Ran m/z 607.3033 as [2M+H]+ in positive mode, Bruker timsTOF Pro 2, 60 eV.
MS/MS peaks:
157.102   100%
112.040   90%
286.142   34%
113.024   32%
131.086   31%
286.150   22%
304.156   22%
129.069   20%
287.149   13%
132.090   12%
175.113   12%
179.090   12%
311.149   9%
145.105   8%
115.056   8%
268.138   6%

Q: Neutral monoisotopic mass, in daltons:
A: 303.1471
Q: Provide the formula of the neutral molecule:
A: C17H21NO4
Q: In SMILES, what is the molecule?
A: O=C(O)C1CC1C(=O)NCC1(c2ccccc2)CCOCC1
